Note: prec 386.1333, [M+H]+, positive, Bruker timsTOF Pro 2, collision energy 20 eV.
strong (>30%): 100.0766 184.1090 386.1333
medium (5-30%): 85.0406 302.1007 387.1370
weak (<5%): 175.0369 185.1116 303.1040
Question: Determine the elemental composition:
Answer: C17H18F3N3O4
Question: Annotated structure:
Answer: C(=O)(Cc1ccc(OC(F)(F)F)cc1)N1CC(OC)CC1c1nnc(C)o1
